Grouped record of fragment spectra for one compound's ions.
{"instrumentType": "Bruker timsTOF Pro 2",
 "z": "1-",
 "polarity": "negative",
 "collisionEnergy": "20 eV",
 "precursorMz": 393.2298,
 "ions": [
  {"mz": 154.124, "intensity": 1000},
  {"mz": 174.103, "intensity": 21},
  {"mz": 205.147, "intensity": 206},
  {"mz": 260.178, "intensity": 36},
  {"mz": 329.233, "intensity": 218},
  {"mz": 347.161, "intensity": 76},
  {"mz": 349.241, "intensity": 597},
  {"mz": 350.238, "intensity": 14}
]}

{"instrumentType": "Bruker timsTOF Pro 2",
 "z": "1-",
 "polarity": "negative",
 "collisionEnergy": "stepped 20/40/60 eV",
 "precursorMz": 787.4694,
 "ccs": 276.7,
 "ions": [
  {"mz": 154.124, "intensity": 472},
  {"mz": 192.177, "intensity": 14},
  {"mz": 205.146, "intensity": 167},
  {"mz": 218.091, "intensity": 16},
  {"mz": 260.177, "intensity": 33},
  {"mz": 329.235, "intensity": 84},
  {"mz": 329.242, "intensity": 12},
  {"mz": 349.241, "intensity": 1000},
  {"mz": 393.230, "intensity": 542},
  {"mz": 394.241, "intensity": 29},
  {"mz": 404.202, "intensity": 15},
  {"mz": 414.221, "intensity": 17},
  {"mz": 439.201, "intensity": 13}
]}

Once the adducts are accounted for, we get 394.2371 from 393.2298 as [M-H]-, 394.2383 from 787.4694 as [2M-H]-.
Chemical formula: C20H31FN4O3. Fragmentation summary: from the [M-H]- precursor, 349.241 C19H30FN4O-, 329.233 C19H29N4O-, 154.124 C9H16NO-. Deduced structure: CN(CC1CC(F)CN1Cc1nccn1C)C(=O)C1(C(=O)O)CCCCCC1.
